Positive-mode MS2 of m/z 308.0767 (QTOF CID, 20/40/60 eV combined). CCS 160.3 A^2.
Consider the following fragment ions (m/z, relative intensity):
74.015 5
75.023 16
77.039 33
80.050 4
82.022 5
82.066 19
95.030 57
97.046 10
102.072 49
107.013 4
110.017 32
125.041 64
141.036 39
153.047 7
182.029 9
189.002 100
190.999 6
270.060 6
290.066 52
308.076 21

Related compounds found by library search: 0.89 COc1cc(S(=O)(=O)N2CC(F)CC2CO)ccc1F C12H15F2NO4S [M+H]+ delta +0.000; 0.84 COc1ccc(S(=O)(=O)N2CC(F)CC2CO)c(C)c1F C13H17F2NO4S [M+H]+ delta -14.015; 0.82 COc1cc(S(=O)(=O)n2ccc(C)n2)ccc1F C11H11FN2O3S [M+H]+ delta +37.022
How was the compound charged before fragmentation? [M+H]+
Exact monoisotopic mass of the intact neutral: 307.0690
Provide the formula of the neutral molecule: C12H15F2NO4S
Main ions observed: 290.066 C12H14F2NO3S+, 102.072 C5H9FN+, 77.039 C6H5+
Can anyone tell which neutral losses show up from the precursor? H2O (water) to 290.066
Molecular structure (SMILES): COc1ccc(S(=O)(=O)N2CC(F)CC2CO)cc1F
